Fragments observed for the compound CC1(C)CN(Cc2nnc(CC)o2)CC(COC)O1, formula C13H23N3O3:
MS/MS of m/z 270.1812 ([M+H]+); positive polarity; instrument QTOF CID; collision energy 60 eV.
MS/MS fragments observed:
68.050 5
70.066 48
82.066 20
83.073 6
84.045 10
84.081 100
86.096 7
87.044 5
88.076 8
96.082 10
98.097 80
108.081 12
110.097 10
112.077 12
127.100 7
140.108 8
CCS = 164.4
